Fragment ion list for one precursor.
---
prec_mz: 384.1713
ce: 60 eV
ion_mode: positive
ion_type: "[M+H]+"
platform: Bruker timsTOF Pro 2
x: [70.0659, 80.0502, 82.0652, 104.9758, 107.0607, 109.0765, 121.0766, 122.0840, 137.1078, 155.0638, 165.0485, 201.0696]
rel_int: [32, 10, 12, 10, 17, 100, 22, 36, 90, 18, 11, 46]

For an [M+H]+ ion, the uncharged species has mass 384.1713 - 1.0073 = 383.1640 Da.
Accurate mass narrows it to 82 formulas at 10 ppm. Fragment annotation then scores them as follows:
C15H23FN7O2P +1.4 ppm, 100%
C22H26NO3P -2.6 ppm, 100%
C16H25N5O4S +3.4 ppm, 100%
No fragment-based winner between C16H25N5O4S and C22H26NO3P; C16H25N5O4S is assigned (+3.4 ppm, RDBE 7).
Can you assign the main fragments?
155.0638 C7H11N2S+, loss of C9H15N3O4
137.1078 C8H13N2+, loss of C8H13N3O4S
122.0840 C7H10N2+, loss of C9H16N3O4S
121.0766 C7H9N2+, loss of C9H17N3O4S
109.0765 C6H9N2+, loss of C10H17N3O4S
107.0607 C6H7N2+, loss of C10H19N3O4S
70.0659 C4H8N+, loss of C12H18N4O4S; pyrrolinium (proline/pyrrolidine immonium)
The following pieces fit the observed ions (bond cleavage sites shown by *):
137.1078 *c1c(CC)nn(C)c1CC
In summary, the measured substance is CCc1noc(C2CC(O)CN2S(=O)(=O)c2c(CC)nn(C)c2CC)n1, of composition C16H25N5O4S.
